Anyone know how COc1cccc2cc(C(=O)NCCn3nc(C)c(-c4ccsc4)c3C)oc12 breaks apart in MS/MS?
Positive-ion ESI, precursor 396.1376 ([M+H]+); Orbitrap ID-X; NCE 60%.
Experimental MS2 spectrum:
# m/z	Intensity	annotation
117.0334	3	C8H5O+
119.0490	7	C8H7O+
175.0389	100	C10H7O3+
177.0479	4	C9H9N2S+
179.0636	3	C9H11N2S+
203.0576	9	C11H9NO3+
218.0812	43	C12H12NO3+
